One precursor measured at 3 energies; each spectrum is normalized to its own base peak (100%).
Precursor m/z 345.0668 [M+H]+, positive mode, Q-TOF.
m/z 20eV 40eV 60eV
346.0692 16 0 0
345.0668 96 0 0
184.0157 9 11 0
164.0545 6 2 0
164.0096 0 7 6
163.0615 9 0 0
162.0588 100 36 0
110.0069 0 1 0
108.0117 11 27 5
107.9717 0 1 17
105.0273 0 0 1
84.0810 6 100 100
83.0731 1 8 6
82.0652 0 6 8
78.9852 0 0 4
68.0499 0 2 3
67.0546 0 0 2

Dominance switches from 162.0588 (C6H12NO2S+) to 84.0810 (C5H10N+) across the collision energy range.
- Which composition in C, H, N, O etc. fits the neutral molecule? C10H15F3N4O2S2
- Compound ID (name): 1-methanesulfonyl-N-methyl-N-[3-(trifluoromethyl)-1,2,4-thiadiazol-5-yl]piperidin-4-amine
- Structure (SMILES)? FC(F)(F)c1nsc(N(C)C2CCN(S(C)(=O)=O)CC2)n1
